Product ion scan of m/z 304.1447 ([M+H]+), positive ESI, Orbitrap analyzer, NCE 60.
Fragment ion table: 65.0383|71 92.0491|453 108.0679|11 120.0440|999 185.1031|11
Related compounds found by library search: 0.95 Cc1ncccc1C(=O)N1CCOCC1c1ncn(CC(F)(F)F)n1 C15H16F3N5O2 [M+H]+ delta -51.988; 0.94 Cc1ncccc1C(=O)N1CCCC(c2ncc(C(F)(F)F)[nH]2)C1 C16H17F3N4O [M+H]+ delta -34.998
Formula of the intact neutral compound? C19H17N3O
Which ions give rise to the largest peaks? 120.0440 C7H6NO+, 92.0491 C6H6N+
Suggested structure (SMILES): Nc1ccccc1C(=O)Nc1ccc(Nc2ccccc2)cc1
